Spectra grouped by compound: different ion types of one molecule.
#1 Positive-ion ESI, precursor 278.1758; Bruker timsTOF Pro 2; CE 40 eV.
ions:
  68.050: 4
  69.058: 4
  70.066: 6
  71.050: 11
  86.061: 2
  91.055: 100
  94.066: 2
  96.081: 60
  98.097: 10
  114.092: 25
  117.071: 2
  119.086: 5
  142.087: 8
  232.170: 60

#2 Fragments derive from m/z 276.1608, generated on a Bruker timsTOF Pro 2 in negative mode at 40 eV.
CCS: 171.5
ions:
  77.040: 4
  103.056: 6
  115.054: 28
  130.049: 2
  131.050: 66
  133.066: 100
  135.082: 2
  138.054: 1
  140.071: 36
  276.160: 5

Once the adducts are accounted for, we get 277.1685 from 278.1758 as [M+H]+; 277.1681 from 276.1608 as [M-H]-.
Formula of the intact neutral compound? C16H23NO3. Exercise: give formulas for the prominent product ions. from the [M+H]+ precursor, 232.170 C15H22NO+; 114.092 C6H12NO+; 96.081 C6H10N+; 91.055 C7H7+; 71.050 C4H7O+. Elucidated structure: c1cccc(CCCOC2CCN(C(C)C(=O)O)C2)c1.
